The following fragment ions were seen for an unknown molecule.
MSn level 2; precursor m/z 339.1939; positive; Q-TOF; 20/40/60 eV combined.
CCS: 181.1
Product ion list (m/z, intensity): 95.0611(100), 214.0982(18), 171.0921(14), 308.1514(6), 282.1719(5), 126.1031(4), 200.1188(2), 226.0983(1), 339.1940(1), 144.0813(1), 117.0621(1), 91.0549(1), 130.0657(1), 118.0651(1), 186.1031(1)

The [M+H]+ assignment implies a neutral mass of 339.1939 - 1.0073 = 338.1866 Da.
34 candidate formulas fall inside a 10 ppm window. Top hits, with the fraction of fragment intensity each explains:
C15H23FN6O2 -0.1 ppm, 99%
C10H24ClFN10 +2.4 ppm, 97%
C18H22N6O +3.3 ppm, 99%
C10H26N8O3S +5.2 ppm, 97%
Fragment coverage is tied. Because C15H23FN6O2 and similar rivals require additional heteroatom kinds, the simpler C18H22N6O is chosen (+3.3 ppm; RDBE 11).
My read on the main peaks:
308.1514 C17H18N5O+, loss of methylamine (CH5N)
214.0982 C12H12N3O+, loss of C6H11N3
171.0921 C11H11N2+, loss of C7H12N4O
126.1031 C6H12N3+, loss of C12H11N3O
95.0611 C5H7N2+, loss of C13H16N4O
ID: CN(Cc1cnn(C)c1)C(=O)NCCc1ccn(-c2ccccc2)n1  FORMULA: C18H22N6O
